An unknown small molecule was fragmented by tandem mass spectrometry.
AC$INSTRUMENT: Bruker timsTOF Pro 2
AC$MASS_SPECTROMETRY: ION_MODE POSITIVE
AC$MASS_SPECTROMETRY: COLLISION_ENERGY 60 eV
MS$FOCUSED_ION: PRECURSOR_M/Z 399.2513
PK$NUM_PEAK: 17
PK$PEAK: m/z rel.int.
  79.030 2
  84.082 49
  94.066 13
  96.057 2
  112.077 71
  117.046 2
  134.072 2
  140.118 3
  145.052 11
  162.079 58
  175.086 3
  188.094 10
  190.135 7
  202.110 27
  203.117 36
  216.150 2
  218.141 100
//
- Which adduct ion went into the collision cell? [M+H]+
- Anyone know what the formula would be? C21H30N6O2
- Please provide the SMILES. C1CC(C(=O)Nc2cc(C(C)(C)C)nn2-c2ncccn2)CCN1C(=O)C(C)C
